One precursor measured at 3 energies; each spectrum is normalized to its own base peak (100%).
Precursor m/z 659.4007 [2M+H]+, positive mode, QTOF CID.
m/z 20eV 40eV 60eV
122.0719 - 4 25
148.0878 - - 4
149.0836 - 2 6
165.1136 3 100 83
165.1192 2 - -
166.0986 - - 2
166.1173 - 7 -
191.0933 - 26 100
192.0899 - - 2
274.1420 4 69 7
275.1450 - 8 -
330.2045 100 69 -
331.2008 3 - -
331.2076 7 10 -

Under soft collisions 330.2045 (C16H24N7O+) leads; under hard collisions 191.0933 (C9H11N4O+) leads.
fragments: 330.2045 C16H24N7O+, 274.1420 C12H16N7O+, 191.0933 C9H11N4O+, 165.1136 C8H13N4+, 122.0719 C6H8N3+
formula: C16H23N7O
smiles: CC(C)(C)n1cc(NC(=O)N2CCN(c3ncccn3)CC2)cn1
name: N-(1-tert-butyl-1H-pyrazol-4-yl)-4-(pyrimidin-2-yl)piperazine-1-carboxamide
